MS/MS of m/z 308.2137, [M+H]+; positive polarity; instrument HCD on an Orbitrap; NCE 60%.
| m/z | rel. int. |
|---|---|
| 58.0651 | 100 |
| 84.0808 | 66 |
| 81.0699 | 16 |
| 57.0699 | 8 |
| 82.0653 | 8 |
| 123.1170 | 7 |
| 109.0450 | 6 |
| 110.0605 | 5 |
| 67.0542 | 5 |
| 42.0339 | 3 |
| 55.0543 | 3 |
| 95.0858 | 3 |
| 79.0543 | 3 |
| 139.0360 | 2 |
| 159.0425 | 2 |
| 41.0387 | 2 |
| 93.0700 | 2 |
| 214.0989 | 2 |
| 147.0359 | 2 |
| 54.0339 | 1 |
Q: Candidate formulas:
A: C19H30ClN (-0.8 ppm), C17H26FN3O (+1.4 ppm), C14H27F2N3O2 (-2.3 ppm); 5 CHNOPSFCl formulas within 5 ppm
Q: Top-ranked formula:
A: C17H26FN3O
Q: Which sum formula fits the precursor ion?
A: C17H27FN3O+
Q: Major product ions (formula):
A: 84.0808 C5H10N+; 81.0699 C6H9+; 58.0651 C3H8N+
Q: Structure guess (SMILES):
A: CC1(C)CC(NC(=O)NCc2cccc(F)c2)CC(C)(C)N1
